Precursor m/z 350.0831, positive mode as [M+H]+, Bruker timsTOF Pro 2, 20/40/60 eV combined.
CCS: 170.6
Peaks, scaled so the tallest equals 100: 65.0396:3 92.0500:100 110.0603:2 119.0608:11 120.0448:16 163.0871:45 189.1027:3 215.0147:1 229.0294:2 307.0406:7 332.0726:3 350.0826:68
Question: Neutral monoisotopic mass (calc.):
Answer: 349.0749
Question: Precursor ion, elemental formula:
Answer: C17H18Cl2N3O+
Question: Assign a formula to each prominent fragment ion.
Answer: 163.0871 C9H11N2O+; 120.0448 C7H6NO+; 92.0500 C6H6N+
Question: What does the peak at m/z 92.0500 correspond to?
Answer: C6H6N+
Question: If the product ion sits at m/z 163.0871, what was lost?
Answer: C8H7Cl2N
Question: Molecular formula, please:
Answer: C17H17Cl2N3O
Question: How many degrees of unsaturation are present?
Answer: 10
Question: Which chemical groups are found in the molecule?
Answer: amide; aniline nitrogen; benzene ring; pyridine; piperazine; aryl chloride
Question: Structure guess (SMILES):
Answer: Cc1cccnc1C(=O)N1CCN(c2ccc(Cl)c(Cl)c2)CC1
